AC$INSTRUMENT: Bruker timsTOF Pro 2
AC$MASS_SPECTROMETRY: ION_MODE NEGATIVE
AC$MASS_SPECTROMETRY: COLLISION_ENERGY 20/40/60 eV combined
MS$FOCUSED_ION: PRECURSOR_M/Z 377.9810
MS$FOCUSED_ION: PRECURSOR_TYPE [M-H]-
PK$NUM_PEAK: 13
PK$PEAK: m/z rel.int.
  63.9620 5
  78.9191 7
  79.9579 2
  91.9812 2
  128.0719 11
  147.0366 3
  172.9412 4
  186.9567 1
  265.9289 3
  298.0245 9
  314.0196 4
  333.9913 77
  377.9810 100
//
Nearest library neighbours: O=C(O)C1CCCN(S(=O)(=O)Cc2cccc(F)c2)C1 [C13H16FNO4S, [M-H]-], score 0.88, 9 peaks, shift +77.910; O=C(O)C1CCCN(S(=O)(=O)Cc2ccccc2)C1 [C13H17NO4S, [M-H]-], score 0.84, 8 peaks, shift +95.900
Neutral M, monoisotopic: 378.9889
Which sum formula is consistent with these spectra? C13H15BrFNO4S
Annotated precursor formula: C13H14BrFNO4S-
Write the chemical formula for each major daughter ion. 333.9913 C12H14BrFNO2S-; 265.9289 C7H6BrFNO2S-; 172.9412 C6H3BrF-; 147.0366 C5H9NO2S-; 128.0719 C6H10NO2-; 78.9191 Br-; 63.9620 O2S-
Substructure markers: 78.9191 = bromide
List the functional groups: carboxylic acid, sulfonamide, benzene ring, piperidine, aryl fluoride, aryl bromide
Putative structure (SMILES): Fc1cc(CS(=O)(=O)N2CCCC(C(=O)O)C2)ccc1Br
